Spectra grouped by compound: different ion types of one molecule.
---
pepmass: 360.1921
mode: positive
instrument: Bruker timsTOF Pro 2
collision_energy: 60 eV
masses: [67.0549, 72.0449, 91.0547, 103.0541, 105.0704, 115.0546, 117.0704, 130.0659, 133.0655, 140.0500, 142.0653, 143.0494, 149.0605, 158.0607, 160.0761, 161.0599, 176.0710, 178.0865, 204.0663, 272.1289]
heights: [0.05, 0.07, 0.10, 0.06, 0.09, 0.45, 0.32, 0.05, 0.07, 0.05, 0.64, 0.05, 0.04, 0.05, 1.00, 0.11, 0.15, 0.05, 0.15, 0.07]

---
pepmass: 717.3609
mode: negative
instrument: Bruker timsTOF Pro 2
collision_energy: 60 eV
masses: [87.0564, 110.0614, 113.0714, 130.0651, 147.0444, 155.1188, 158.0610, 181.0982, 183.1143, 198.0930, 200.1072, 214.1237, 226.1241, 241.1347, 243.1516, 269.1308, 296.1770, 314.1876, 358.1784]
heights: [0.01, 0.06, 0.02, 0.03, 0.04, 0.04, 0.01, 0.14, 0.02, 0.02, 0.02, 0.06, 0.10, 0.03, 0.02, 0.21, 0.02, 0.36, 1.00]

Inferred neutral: 359.1848 from 360.1921 as [M+H]+; 359.1841 from 717.3609 as [2M-H]-
Molecular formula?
C19H25N3O4
Top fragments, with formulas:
from the [M+H]+ precursor, 204.0663 C11H10NO3+, 160.0761 C10H10NO+, 142.0653 C10H8N+, 117.0704 C9H9+, 115.0546 C9H7+
Common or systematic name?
2-[1-(dimethylcarbamoyl)piperidine-4-carbonyl]-1,2,3,4-tetrahydroisoquinoline-8-carboxylic acid
SMILES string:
CN(C)C(=O)N1CCC(C(=O)N2CCc3cccc(C(=O)O)c3C2)CC1
